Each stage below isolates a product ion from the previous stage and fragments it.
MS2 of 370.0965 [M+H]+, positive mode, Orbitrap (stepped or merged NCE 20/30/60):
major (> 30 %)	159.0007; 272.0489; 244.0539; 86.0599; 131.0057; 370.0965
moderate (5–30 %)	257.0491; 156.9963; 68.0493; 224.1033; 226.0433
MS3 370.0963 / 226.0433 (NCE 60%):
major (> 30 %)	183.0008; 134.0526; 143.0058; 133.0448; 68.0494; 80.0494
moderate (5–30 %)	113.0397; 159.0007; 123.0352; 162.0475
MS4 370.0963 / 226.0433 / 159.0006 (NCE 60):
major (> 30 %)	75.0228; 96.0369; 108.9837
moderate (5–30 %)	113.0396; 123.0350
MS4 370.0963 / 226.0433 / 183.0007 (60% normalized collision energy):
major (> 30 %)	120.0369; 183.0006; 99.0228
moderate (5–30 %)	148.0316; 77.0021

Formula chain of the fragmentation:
C16H18ClFN3O4+, minus C5H8N2O3 gives C11H10ClFNO+, minus C4H5N gives C7H5ClFO+
C16H18ClFN3O4+, minus C5H8N2O3 gives C11H10ClFNO+, minus C2H5N gives C9H5ClFO+
- Which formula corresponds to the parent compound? C16H17ClFN3O4
- Identify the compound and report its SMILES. CCc1nnc(C2CC(O)CN2C(=O)COc2ccc(F)c(Cl)c2)o1
